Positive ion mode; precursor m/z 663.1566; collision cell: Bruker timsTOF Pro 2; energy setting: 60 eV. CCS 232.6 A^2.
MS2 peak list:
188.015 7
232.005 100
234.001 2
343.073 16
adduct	[2M+Na]+
neutral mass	320.0831
formula	C15H16N2O4S
smiles	O=C(O)C1CCCCN1C(=O)Cc1coc(-c2cccs2)n1
